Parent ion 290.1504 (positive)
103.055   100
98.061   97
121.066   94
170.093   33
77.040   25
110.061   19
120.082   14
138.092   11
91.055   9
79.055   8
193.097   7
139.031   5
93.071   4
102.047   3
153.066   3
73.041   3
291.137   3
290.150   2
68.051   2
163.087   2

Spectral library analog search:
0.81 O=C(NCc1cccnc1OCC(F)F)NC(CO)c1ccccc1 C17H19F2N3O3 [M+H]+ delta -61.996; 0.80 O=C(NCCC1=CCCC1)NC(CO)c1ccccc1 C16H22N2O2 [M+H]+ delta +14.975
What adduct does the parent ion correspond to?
[M+H]+
Formula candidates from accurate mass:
C10H22F3N3OS (-1.5 ppm), C15H19N3O3 (+1.7 ppm), C8H16FN9O2 (+7.0 ppm); 19 CHNOPSFCl formulas within 10 ppm
What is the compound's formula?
C15H19N3O3
Annotate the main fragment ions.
121.066 C8H9O+; 103.055 C8H7+; 98.061 C5H8NO+
Q: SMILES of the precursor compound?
Cc1noc(C)c1CNC(=O)NC(CO)c1ccccc1
MS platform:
Bruker timsTOF Pro 2
CE:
20/40/60 eV combined
CCS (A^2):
164.2
